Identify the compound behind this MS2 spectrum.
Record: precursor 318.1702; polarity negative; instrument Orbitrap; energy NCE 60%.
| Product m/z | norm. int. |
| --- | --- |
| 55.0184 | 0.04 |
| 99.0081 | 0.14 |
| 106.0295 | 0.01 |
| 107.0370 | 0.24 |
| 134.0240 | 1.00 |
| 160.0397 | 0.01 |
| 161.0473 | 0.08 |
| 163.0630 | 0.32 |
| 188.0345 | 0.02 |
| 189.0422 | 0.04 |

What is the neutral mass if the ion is [M-H]-? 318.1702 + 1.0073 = 319.1775 Da.
We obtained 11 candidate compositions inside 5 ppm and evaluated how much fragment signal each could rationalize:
C12H26N5O3P +0.5 ppm, 41%
C11H22FN7O3 +2.1 ppm, 46%
C18H25NO4 -2.8 ppm, 100%
C16H24F3NO2 +4.9 ppm, 32%
C11H25N7O2S -4.9 ppm, 32%
Chosen: C18H25NO4. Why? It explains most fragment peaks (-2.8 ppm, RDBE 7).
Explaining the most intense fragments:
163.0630 C9H9NO2-, loss of C9H15O2
161.0473 C9H7NO2-, loss of C9H17O2
134.0240 C7H4NO2-, loss of C11H20O2
107.0370 C6H5NO-, loss of C12H19O3
99.0081 C4H3O3-, loss of C14H21NO
Give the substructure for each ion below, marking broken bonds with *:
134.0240 *Oc1ccc(NC(*)=O)cc1
107.0370 *Nc1ccc(O*)cc1
99.0081 *C(=O)CCC(=O)O
Compound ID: 4-[4-(2-cyclohexylethoxy)anilino]-4-oxobutanoic acid; molecular formula C18H25NO4; SMILES O=C(O)CCC(=O)Nc1ccc(OCCC2CCCCC2)cc1
